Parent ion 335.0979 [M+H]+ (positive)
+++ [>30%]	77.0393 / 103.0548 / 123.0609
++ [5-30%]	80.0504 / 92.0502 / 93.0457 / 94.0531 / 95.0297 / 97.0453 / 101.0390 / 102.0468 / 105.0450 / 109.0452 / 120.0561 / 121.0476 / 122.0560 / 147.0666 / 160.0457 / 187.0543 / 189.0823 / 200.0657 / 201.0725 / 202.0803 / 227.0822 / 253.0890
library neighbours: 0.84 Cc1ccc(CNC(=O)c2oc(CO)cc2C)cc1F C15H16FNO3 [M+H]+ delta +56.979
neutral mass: 334.0900
formula: C15H15FN4O2S
smiles: Cc1cc(S(=O)(=O)Nc2[nH]nc(C3CC3)c2C#N)cc(C)c1F
instrument: Bruker timsTOF Pro 2
collision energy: 60 eV
ccs: 183.8
